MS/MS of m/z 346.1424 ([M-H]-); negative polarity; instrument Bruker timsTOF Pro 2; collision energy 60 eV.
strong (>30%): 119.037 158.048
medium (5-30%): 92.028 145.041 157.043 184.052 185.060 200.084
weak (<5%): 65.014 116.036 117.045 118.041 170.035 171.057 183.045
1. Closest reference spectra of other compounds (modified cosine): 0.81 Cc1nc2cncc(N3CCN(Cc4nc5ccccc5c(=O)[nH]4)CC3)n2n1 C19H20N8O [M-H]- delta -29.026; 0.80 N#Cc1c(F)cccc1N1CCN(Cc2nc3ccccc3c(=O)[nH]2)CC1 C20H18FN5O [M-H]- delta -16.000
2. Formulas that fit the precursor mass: C18H17N7O (+0.6 ppm), C10H27ClN5O4P (+2.2 ppm), C10H18FN9O4 (+8.9 ppm), C8H20F3N9OS (+9.5 ppm); 59 CHNOPSFCl formulas within 10 ppm
3. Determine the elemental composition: C18H17N7O
4. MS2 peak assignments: 200.084 C11H10N3O-, 184.052 C10H6N3O-, 158.048 C7H4N5-, 157.043 C9H5N2O-, 119.037 C5H3N4-
5. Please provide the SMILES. N#Cc1nccnc1N1CCN(Cc2nc3ccccc3c(=O)[nH]2)CC1
6. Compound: 3-{4-[(4-oxo-3,4-dihydroquinazolin-2-yl)methyl]piperazin-1-yl}pyrazine-2-carbonitrile
